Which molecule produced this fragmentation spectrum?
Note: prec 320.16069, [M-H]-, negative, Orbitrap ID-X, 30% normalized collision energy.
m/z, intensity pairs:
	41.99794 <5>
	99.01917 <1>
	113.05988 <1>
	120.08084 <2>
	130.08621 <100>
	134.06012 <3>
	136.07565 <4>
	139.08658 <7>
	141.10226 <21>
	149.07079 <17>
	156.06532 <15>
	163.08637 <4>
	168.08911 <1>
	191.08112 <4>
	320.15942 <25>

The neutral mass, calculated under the [M-H]- assumption, is 320.16069 + 1.0073 = 321.1680 Da.
13 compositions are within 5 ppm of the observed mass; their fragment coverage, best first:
C9H20FN9O3 +2.0 ppm, 100%
C16H23N3O4 -2.8 ppm, 100%
C10H24N7O3P +0.4 ppm, 98%
Tie-break: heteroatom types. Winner C16H23N3O4 (-2.8 ppm, RDBE 7); runner-up C9H20FN9O3 needs more element kinds.
Key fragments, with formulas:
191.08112 C10H11N2O2-, loss of C6H11NO2
163.08637 C9H11N2O-, loss of C7H11NO3
156.06532 C7H10NO3-, loss of C9H12N2O
149.07079 C8H9N2O-, loss of C8H13NO3
136.07565 C8H10NO-, loss of C8H12N2O3
130.08621 C6H12NO2-, loss of C10H10N2O2
41.99794 CNO-, loss of C15H22N2O3; cyanate
Fragment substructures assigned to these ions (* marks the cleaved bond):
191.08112 *C(=O)Cn1nc2c(cc1=O)CCCC2
163.08637 *Cn1nc2c(cc1=O)CCCC2
156.06532 *C(=O)NC(CC(C)C)C(=O)O
149.07079 *n1nc2c(cc1=O)CCCC2
Hence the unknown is CC(C)CC(NC(=O)Cn1nc2c(cc1=O)CCCC2)C(=O)O, corresponding to C16H23N3O4.
